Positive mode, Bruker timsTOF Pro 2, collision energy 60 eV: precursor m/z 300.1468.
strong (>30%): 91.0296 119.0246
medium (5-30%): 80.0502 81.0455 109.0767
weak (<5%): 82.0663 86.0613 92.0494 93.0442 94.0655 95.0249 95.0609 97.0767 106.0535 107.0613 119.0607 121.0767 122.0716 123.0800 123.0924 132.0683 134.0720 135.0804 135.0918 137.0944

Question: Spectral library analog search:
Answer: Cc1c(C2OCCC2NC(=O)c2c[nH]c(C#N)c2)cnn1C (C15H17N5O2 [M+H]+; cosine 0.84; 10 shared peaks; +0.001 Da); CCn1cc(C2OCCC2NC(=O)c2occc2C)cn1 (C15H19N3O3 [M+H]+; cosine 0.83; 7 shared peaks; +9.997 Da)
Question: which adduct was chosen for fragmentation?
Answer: [M+H]+
Question: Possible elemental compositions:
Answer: C7H19ClFN9O (+3.4 ppm), C15H17N5O2 (+4.3 ppm), C13H27Cl2NO2 (-7.9 ppm), C14H21NO6 (+8.8 ppm), C20H17N3 (-9.1 ppm); 26 CHNOPSFCl formulas within 10 ppm
Question: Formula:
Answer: C15H17N5O2
Question: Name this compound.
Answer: 5-cyano-N-[(2R,3S)-2-(1-ethyl-1H-pyrazol-4-yl)oxolan-3-yl]-1H-pyrrole-3-carboxamide
Question: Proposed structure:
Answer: C1COC(c2cnn(CC)c2)C1NC(=O)c1c[nH]c(C#N)c1
